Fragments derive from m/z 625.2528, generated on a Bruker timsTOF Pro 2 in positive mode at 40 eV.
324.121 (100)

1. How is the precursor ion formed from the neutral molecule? [2M+Na]+
2. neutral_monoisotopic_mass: 301.1314
3. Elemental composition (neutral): C17H19NO4
4. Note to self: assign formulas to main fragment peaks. 324.121 C17H19NNaO4+
